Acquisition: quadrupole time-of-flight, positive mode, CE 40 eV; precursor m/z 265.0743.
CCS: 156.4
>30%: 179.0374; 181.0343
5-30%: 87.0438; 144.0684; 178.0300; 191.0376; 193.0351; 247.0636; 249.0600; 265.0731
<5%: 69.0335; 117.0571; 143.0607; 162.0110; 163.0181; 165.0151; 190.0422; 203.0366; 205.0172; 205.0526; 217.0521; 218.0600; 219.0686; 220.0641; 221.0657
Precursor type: [M+H]+. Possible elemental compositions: C13H13ClN2O2 (+1.8 ppm), C11H18ClO3P (-4.5 ppm), C9H6F2N8 (-5.0 ppm), C19H8N2 (-6.5 ppm), C7H15ClF2N2O4 (-6.9 ppm); 32 CHNOPSFCl formulas within 10 ppm. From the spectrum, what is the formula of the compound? C13H13ClN2O2. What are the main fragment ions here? 247.0636 C13H12ClN2O+; 191.0376 C10H8ClN2+; 179.0374 C9H8ClN2+; 144.0684 C9H8N2+; 87.0438 C4H7O2+. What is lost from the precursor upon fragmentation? H2O (water) to 247.0636. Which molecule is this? 4-[(7-chloroquinolin-4-yl)amino]butanoic acid. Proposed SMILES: c1cc(NCCCC(=O)O)c2ccc(Cl)cc2n1.
